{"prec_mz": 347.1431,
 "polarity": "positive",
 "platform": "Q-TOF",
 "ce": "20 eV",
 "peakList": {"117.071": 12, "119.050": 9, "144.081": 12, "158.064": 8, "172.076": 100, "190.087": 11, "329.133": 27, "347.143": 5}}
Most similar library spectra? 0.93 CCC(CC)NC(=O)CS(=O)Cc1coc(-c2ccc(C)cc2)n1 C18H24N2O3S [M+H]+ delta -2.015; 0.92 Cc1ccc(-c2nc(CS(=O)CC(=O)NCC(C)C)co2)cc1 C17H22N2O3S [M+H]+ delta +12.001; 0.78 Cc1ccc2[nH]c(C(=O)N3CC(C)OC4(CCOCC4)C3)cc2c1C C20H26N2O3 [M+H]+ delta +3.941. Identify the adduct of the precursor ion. [M+H]+. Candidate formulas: C18H22N2O3S (+2.1 ppm), C15H26ClF3OS (+3.8 ppm), C10H26N4O5S2 (+3.9 ppm), C13H28FO5PS (-6.0 ppm), C18H19FN2O4 (+8.5 ppm); 79 CHNOPSFCl formulas within 10 ppm. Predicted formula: C18H22N2O3S. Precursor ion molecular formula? C18H23N2O3S+. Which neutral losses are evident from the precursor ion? H2O (water) to 329.133. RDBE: 9. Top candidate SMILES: n1c(CS(=O)CC(=O)NC2CCCC2)coc1-c1ccc(C)cc1.
